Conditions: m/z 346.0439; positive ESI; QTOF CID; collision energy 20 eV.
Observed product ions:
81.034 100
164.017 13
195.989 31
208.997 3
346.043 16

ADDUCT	[M+H]+
NEUTRAL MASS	345.0354
PRECURSOR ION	C14H12N5O2S2+
FRAGMENTS	195.989 C8H6NOS2+, 164.017 C8H6NOS+, 81.034 C5H5O+
FORMULA	C14H11N5O2S2
RDBE	12
GROUPS	thioether; furan; thiazole
SMILES	n1c(CSc2nnnn2Cc2ccco2)csc1-c1ccoc1
